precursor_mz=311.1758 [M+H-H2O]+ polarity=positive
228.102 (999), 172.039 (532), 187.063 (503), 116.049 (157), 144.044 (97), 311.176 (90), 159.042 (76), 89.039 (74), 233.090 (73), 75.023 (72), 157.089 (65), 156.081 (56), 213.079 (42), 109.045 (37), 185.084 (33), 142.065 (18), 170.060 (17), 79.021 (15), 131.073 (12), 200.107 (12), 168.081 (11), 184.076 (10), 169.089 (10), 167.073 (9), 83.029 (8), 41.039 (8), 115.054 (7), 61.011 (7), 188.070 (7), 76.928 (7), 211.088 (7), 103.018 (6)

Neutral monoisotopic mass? 328.1787. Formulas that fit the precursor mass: C19H24N2O3 (+1.2 ppm), C13H30Cl2N4O (-1.8 ppm), C9H22F2N8O3 (+2.4 ppm), C15H28F3O2P (+3.6 ppm), C14H25ClN6O (+3.8 ppm); 19 CHNOPSFCl formulas within 5 ppm. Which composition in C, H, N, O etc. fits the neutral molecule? C19H24N2O3. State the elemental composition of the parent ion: C19H23N2O2+. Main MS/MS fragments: 228.102 C14H14NO2+; 187.063 C11H9NO2+; 157.089 C11H11N+. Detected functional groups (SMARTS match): amide, alcohol, methoxy, benzene ring, indole. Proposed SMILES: COc1ccc2c(c1)c(C(=O)NCC(O)C1CC1)c(C)n2C1CC1. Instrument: Orbitrap ID-X, MSn scans merged into one pseudo-MS2. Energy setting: merged NCE 20/30/40/60.
